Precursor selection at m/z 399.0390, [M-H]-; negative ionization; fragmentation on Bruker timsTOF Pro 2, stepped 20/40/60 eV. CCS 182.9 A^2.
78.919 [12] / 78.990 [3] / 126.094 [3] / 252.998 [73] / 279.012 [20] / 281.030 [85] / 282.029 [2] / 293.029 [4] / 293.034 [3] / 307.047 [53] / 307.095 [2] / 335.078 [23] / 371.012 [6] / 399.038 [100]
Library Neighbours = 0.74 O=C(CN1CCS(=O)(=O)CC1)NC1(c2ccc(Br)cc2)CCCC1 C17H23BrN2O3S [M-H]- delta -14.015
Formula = C16H21BrN2O3S
Precursor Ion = C16H20BrN2O3S-
Fragments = 335.078 C16H20BrN2O-, 307.047 C14H16BrN2O-, 78.919 Br-
Neutral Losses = O2S (sulfur dioxide) to 335.078
Diagnostic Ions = 78.919 = bromide
Smiles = O=C(CN1CCS(=O)(=O)CC1)NC1(c2ccc(Br)cc2)CCC1
Name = N-[1-(4-bromophenyl)cyclobutyl]-2-(1,1-dioxo-1lambda6-thiomorpholin-4-yl)acetamide
